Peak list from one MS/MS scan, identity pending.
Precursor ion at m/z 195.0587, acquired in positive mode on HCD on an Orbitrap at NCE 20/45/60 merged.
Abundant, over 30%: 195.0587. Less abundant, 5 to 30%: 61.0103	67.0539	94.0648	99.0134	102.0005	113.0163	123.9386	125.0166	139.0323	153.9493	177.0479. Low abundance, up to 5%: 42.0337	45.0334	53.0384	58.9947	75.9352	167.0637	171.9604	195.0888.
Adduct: [M+H-H2O]+. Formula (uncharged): C9H12N2O2S. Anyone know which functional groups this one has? carboxylic acid; aniline nitrogen; piperidine; thiazole. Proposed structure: O=C(O)C1CCCN(c2nccs2)C1.
